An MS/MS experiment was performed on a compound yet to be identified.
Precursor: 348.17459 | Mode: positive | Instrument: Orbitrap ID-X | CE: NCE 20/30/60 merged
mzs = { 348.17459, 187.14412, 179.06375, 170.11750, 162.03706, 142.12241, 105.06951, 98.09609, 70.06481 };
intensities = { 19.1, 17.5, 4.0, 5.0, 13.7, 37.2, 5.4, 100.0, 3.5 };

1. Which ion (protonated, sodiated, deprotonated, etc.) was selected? [M+H]+
2. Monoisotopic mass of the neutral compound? 347.1667
3. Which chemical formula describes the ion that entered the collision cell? C18H26N3O2S+
4. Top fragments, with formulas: 187.14412 C9H19N2O2+; 142.12241 C8H16NO+; 98.09609 C6H12N+
5. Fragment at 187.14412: C9H19N2O2+
6. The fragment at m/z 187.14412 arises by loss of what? C9H7NS
7. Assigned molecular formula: C18H25N3O2S
8. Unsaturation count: 8
9. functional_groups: amide, alcohol, tertiary amine, benzene ring, piperidine, thiazole
10. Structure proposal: O=C(CN1CCCCC1CCO)NCCc1nc2ccccc2s1
